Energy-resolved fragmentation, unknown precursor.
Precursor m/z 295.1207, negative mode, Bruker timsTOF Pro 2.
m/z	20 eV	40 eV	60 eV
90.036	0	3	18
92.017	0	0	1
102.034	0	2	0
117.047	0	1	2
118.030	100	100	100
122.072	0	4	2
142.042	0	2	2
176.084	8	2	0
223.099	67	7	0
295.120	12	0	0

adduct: [M-H]-
fragments: 223.099 C13H11N4-; 118.030 C7H4NO-; 90.036 C6H4N-
formula: C16H16N4O2
smiles: CC(Oc1ccc(C#N)cc1)C(=O)Nc1cc(C2CC2)n[nH]1
